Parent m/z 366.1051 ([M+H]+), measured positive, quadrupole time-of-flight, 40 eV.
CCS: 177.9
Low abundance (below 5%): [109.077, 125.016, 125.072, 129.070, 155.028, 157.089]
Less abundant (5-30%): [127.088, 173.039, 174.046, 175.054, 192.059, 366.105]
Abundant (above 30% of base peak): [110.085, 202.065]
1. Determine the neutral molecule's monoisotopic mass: 365.0965
2. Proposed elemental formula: C17H20ClN3O2S
3. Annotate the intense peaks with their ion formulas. 192.059 C9H10N3S+, 110.085 C6H10N2+, 109.077 C6H9N2+
4. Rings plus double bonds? 9
5. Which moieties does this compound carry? sulfonamide; benzene ring; pyrazole; aryl chloride
6. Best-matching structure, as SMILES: Cc1nn(C)c(C)c1S(=O)(=O)N1CC=C(c2ccccc2Cl)CC1
7. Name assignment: 4-(2-chlorophenyl)-1-[(1,3,5-trimethyl-1H-pyrazol-4-yl)sulfonyl]-1,2,3,6-tetrahydropyridine
